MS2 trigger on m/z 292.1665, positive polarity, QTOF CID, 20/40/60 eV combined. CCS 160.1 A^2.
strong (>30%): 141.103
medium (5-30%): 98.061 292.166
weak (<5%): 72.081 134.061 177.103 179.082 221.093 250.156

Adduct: [M+H]+
Formula: C15H21N3O3
Smiles: CC(=O)Nc1cccc(OCCNC(=O)N2CCCC2)c1
